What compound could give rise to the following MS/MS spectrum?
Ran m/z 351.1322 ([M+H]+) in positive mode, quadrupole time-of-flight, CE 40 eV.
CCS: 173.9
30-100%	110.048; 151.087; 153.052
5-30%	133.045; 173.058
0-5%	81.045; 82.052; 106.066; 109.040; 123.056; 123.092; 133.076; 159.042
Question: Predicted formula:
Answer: C18H17F3N2O2
Question: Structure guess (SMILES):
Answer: CC1CN(C(=O)CCc2ccccc2C(F)(F)F)c2cccnc2O1
